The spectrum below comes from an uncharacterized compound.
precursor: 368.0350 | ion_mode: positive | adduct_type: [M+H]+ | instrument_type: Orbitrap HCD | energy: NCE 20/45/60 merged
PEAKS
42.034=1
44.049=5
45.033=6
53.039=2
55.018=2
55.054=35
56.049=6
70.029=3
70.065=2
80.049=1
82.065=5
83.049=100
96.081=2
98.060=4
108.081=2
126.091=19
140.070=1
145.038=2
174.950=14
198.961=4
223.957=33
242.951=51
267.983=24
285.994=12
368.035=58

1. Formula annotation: C13H14BrN5O3
2. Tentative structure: O=C(c1nc2ncc(Br)cn2n1)N1CCOCC12CCOC2
